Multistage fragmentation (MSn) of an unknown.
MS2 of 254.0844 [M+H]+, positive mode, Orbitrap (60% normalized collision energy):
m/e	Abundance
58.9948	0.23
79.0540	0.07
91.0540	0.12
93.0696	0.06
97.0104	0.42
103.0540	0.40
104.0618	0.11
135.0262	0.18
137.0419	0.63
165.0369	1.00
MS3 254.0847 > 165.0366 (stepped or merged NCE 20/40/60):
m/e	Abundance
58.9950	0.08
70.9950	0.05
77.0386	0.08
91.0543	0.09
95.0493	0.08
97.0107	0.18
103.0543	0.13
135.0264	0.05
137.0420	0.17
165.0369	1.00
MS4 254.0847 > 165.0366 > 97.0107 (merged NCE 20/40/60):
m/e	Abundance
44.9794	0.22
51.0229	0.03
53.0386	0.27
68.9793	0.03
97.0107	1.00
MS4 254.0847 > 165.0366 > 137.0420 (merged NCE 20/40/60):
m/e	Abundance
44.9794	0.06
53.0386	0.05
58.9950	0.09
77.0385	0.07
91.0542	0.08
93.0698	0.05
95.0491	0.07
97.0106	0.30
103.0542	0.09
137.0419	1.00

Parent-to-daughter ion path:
C12H16NO3S+ -(C3H7NO2)-> C9H9OS+ -(C4H4O)-> C5H5S+
C12H16NO3S+ -(C3H7NO2)-> C9H9OS+ -(CO)-> C8H9S+
Q: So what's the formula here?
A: C12H15NO3S
Q: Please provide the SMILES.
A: CC(NC(=O)c1csc2c1CCCC2)C(=O)O
